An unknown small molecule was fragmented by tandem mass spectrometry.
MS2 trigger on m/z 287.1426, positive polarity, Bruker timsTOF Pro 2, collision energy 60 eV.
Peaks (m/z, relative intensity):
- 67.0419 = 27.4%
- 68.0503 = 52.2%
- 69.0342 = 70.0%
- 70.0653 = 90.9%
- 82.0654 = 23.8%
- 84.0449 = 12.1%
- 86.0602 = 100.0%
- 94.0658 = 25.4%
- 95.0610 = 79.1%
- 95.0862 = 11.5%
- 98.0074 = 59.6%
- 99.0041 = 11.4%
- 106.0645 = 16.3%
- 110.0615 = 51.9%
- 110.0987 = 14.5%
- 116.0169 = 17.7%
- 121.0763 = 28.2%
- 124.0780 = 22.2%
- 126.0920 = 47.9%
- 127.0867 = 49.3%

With [M+H]+ as the ion type, we get M = 287.1426 - 1.0073 = 286.1353.
Mass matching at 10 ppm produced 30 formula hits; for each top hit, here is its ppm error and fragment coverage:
C11H16F2N6O -0.1 ppm, 86%
C13H22N2O3S +0.7 ppm, 94%
C13H19FN2O4 +8.5 ppm, 87%
The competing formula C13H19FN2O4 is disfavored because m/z 98.0074, explained by C13H22N2O3S as C4H4NS+, is not a subformula ion of it.
Fragment-based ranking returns C13H22N2O3S; error = +0.7 ppm, RDBE = 4.
Observed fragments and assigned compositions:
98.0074 C4H4NS+, loss of C9H19NO3
95.0610 C5H7N2+, loss of C8H16O3S
86.0602 C4H8NO+, loss of C9H15NO2S
70.0653 C4H8N+, loss of C9H15NO3S; pyrrolinium (proline/pyrrolidine immonium)
69.0342 C4H5O+, loss of C9H18N2O2S
The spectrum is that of 1'-cyclobutylmethanesulfonyl-[1,3'-bipyrrolidin]-2-one, C13H22N2O3S, SMILES C1CCN(C2CCN(S(=O)(=O)CC3CCC3)C2)C1=O.
